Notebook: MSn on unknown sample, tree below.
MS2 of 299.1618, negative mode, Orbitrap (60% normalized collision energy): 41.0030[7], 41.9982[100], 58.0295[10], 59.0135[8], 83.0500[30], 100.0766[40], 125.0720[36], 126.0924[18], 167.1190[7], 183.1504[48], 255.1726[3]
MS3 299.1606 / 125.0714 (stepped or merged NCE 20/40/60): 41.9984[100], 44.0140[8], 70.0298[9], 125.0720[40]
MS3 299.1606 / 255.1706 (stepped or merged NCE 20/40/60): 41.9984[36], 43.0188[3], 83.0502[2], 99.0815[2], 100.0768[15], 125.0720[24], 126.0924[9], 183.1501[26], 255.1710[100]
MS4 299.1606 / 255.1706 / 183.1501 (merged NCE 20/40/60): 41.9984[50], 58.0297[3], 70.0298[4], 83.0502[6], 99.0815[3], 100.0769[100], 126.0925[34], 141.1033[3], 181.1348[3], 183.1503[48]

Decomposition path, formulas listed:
C14H23N2O5-, minus C8H14O4 gives C6H9N2O-
C14H23N2O5-, minus CO2 gives C13H23N2O3-, minus C3H4O2 gives C10H19N2O-
Q: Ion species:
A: [M-H]-
Q: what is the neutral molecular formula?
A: C14H24N2O5
Q: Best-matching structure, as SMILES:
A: CCOC(=O)N1CCC(NC(=O)CC(C)CC(=O)O)CC1
